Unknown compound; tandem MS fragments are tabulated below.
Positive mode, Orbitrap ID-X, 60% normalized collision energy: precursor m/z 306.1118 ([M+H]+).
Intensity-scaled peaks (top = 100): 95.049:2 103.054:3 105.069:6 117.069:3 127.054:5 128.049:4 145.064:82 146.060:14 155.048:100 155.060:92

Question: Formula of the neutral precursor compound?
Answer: C19H15NO3
Question: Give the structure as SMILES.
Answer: CC(=O)Nc1ccc(OC(=O)c2cccc3ccccc23)cc1
